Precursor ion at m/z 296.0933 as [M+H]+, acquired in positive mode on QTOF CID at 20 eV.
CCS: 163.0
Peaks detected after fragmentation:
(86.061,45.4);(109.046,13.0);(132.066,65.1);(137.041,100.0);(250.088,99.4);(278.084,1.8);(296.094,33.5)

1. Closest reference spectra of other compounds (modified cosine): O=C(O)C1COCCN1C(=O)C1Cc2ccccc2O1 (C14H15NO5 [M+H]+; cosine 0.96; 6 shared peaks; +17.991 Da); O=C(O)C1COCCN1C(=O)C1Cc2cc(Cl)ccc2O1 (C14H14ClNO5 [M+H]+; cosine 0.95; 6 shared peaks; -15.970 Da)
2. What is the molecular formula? C14H14FNO5
3. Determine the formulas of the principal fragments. 250.088 C13H13FNO3+, 137.041 C8H6FO+, 132.066 C5H10NO3+, 109.046 C7H6F+, 86.061 C4H8NO+
4. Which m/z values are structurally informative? 109.046 = fluorobenzyl
5. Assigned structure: O=C(O)C1COCCN1C(=O)C1Cc2cc(F)ccc2O1
